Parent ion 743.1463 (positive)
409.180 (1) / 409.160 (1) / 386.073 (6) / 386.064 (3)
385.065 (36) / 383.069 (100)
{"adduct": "[2M+Na]+", "formula": "C17H14ClFN4O2", "instrument": "Bruker timsTOF Pro 2", "collision_energy": "20 eV", "ccs": "252.5"}
